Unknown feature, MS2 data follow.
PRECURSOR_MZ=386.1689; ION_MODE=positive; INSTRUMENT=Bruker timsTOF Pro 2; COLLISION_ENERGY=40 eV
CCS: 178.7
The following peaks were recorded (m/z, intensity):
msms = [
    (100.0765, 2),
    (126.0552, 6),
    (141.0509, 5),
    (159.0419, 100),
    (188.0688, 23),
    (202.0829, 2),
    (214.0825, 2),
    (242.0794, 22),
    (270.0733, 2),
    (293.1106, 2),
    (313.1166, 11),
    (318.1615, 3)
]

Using [M+H]+, the arithmetic 386.1689 - 1.0073 gives 385.1616 Da for M.
Accurate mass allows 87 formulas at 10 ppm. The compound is C18H22F3N3O3 (+0.8 ppm, 8 rings plus double bonds).
Key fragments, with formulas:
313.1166 C15H16F3N2O2+, loss of C3H7NO
242.0794 C12H11F3NO+, loss of C6H12N2O2
188.0688 C9H9F3N+, loss of C9H14N2O3
159.0419 C8H6F3+, loss of C10H17N3O3
126.0552 C6H8NO2+, loss of C12H15F3N2O
Spectrum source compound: CC(NC(=O)C1CC(=O)N(Cc2cccc(C(F)(F)F)c2)C1)C(=O)N(C)C, C18H22F3N3O3.
